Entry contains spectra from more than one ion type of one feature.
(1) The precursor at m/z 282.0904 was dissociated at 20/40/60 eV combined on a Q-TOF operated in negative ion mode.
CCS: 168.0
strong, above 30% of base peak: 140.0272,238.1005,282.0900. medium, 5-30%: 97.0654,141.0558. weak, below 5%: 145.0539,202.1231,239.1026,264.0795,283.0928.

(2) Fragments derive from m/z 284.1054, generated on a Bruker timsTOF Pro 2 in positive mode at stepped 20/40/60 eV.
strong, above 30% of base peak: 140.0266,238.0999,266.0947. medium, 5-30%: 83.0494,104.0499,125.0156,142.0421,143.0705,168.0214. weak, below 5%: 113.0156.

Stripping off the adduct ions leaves 283.0977 from 282.0904 as [M-H]-; 283.0981 from 284.1054 as [M+H]+.
Question: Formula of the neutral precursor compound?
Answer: C14H18ClNO3
Question: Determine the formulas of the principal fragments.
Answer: from the [M-H]- precursor, 238.1005 C13H17ClNO-; 141.0558 C7H9O3-; 140.0272 C7H7ClN-; 97.0654 C6H9O-
Question: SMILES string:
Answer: Cc1ccc(NC(=O)CC(C)(C)CC(=O)O)cc1Cl
